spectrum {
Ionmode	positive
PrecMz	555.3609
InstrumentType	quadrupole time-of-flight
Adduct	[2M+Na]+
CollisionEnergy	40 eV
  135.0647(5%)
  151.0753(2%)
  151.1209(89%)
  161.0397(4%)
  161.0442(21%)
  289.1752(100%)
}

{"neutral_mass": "266.1855", "formula": "C12H22N6O", "rdbe": "5", "groups": "tertiary amine; urea; pyrrolidine", "smiles": "CCN1CCCC1CNC(=O)NCc1ncn(C)n1"}
